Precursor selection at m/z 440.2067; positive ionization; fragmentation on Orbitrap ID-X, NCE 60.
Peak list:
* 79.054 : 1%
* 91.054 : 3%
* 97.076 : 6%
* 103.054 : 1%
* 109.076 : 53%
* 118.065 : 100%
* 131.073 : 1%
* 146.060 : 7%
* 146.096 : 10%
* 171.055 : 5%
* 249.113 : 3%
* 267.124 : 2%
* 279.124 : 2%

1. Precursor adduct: [M+H]+
2. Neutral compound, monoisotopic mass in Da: 439.2008
3. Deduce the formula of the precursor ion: C26H26N5O2+
4. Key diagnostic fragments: 91.054 = benzyl/tropylium
5. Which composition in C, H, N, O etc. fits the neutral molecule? C26H25N5O2
6. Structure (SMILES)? Cc1cc(C)n(-c2nc(-c3ccccc3)cc(=O)n2CC(=O)N2CCCc3ccccc32)n1
